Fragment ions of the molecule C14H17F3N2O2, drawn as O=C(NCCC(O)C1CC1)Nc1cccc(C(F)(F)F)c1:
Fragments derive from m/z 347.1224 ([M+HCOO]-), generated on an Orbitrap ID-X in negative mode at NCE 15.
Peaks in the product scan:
- 30-100%: 160.038 [C7H5F3N-]	301.117 [C14H16F3N2O2-]
- 5-30%: 140.072 [C7H10NO2-]
- 0-5%: 44.014 [CH2NO-]	44.998
